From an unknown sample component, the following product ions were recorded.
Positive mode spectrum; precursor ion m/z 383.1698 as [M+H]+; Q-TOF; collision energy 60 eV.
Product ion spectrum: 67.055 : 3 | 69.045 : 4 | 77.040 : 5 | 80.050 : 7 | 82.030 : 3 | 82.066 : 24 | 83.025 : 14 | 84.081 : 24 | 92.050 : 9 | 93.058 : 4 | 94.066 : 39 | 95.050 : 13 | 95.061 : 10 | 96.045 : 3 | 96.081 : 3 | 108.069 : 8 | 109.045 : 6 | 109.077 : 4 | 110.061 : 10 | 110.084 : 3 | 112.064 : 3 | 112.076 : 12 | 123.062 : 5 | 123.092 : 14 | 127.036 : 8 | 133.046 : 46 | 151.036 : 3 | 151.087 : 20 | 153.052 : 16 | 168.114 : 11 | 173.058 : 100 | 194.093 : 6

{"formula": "C18H21F3N4O2", "smiles": "Cc1noc(C2CCN(C(=O)NCc3ccc(C(F)(F)F)cc3C)CC2)n1"}
